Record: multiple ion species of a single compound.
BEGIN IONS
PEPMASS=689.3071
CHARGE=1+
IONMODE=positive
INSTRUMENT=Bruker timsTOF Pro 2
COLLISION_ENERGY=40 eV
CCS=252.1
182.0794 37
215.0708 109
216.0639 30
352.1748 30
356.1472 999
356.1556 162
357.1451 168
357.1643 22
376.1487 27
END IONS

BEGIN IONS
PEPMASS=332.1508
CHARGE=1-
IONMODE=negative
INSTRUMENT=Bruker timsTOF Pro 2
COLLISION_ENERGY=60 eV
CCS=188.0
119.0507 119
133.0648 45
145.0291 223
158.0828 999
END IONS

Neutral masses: 333.1589 from 689.3071 as [2M+Na]+, 333.1581 from 332.1508 as [M-H]-.
Molecular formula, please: C18H23NO5
Fragment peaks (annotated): from the [2M+Na]+ precursor, 356.1472 C18H23NNaO5+, 216.0639 C10H11NNaO3+, 215.0708 C13H11O3+, 182.0794 C7H13NNaO3+
Structure, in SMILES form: O=C(O)CN(C(=O)Cc1ccc2c(c1)CCCO2)C1CCOCC1
Substance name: 2-[2-(3,4-dihydro-2H-1-benzopyran-6-yl)-N-(oxan-4-yl)acetamido]acetic acid
